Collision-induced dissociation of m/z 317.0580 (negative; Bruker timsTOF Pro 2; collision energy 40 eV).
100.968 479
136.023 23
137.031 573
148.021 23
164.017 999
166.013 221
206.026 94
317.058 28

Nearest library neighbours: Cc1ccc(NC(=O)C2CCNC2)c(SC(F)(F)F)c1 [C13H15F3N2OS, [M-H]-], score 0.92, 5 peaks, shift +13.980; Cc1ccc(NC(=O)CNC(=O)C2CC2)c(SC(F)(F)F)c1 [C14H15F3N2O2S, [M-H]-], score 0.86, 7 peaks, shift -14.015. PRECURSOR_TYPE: [M-H]-. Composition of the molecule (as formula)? C13H13F3N2O2S. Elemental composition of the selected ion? C13H12F3N2O2S-. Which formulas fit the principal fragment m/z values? 206.026 C8H7F3NS-; 166.013 C8H5FNS-; 164.017 C8H6NOS-; 137.031 C7H7NS-; 100.968 CF3S-. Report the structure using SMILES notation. c1cc(C)cc(SC(F)(F)F)c1NC(=O)C1CCC(=O)N1.
